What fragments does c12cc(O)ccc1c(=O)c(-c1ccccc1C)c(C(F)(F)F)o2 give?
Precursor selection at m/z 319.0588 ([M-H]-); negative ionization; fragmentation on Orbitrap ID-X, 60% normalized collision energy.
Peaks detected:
68.9951 : 36
91.0183 : 100
135.0080 : 95
232.0520 : 52
235.0391 : 23
249.0547 : 15
301.0473 : 59
319.0579 : 50
